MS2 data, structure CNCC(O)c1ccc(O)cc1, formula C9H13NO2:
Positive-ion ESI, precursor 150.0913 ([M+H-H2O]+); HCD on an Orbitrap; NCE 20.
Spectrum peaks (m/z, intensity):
150.0915, 100; 135.0679, 22; 132.0808, 3; 121.0648, 8; 119.0491, 16;
109.0648, 5; 91.0541, 20
